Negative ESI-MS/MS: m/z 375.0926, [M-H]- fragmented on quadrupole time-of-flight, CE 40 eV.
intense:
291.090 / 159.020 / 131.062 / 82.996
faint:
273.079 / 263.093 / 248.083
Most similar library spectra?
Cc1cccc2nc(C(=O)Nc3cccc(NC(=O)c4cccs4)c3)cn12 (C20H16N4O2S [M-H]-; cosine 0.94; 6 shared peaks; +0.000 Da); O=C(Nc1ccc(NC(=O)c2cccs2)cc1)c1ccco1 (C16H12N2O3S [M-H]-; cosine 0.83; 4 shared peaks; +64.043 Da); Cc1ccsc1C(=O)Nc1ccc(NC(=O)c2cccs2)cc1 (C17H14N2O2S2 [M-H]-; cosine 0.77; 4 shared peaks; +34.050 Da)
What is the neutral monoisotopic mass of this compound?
376.0994
Formulas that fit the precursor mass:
C20H16N4O2S (+1.3 ppm), C20H13FN4O3 (+7.2 ppm), C9H22ClFN8OS2 (-8.5 ppm); 146 CHNOPSFCl formulas within 10 ppm
Identify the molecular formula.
C20H16N4O2S
Enter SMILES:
Cc1ccn2cc(C(=O)Nc3cccc(NC(=O)c4cccs4)c3)nc2c1
